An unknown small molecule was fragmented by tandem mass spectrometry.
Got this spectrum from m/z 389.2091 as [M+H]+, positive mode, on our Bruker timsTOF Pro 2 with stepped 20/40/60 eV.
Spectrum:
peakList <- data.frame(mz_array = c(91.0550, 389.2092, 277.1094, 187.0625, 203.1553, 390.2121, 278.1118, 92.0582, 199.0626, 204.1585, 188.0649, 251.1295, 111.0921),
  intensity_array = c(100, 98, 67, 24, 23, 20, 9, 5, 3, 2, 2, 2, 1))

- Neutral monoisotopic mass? 388.2012
- Assignment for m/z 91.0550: C7H7+
- Diagnostic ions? 91.0550 = benzyl/tropylium
- Formula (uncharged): C22H24N6O
- Resolved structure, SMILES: O=C(Nc1ccc(-n2cccn2)nc1)N1CC2CN(Cc3ccccc3)CC2C1
